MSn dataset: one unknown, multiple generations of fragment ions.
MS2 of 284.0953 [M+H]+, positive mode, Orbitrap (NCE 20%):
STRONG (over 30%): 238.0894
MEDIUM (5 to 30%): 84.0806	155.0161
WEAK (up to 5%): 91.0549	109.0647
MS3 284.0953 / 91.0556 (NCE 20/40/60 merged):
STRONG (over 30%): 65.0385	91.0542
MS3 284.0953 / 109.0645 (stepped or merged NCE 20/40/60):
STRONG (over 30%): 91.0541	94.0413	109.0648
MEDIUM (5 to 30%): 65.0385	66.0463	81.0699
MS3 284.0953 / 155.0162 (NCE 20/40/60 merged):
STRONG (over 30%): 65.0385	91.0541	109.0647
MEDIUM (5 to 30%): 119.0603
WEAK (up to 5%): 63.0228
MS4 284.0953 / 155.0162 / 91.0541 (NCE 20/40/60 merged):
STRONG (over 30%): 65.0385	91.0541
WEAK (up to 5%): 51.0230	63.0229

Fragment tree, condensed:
C13H18NO4S+, minus C6H11NO2 gives C7H7O2S+, minus O2S gives C7H7+
Formula: C13H17NO4S
Smiles: Cc1ccc(S(=O)(=O)N2CCCCC2C(=O)O)cc1
Name: 1-(Toluene-4-sulfonyl)-piperidine-2-carboxylic acid
